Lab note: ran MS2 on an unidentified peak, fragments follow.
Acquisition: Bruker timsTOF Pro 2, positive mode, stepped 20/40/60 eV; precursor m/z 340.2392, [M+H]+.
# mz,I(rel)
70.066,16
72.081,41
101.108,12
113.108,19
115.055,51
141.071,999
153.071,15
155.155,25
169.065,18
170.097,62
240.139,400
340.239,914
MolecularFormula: C21H29N3O
Can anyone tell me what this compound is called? N-[2-methyl-3-(4-methylpiperazin-1-yl)propyl]-2-(naphthalen-2-yl)acetamide
Q: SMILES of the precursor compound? CC(CNC(=O)Cc1ccc2ccccc2c1)CN1CCN(C)CC1
